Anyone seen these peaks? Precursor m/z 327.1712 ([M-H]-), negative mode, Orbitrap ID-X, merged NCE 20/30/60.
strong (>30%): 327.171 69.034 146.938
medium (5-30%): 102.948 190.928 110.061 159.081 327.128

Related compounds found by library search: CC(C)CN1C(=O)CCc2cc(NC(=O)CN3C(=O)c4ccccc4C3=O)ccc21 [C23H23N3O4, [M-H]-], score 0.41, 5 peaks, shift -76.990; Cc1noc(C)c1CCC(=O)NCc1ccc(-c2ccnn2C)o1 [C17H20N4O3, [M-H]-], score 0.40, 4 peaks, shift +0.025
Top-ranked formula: C19H24N2O3
Q: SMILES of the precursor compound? Cc1noc(C)c1CC(=O)NCC1(c2ccccc2)CCOCC1
